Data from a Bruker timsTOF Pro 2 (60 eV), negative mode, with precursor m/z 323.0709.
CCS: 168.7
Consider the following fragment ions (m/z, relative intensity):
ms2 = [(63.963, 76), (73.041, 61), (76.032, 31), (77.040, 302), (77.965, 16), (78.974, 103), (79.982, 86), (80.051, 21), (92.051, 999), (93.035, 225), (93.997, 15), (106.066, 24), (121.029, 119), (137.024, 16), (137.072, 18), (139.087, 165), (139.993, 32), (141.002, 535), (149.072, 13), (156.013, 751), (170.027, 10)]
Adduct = [M-H]-
Neutral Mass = 324.0780
Precursor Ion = C14H15N2O5S-
Formula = C14H16N2O5S
Rdbe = 8
Groups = carboxylic acid, amide, sulfonamide, benzene ring
Smiles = O=C(CNS(=O)(=O)c1ccc(C(=O)O)cc1)NC1C=CCC1
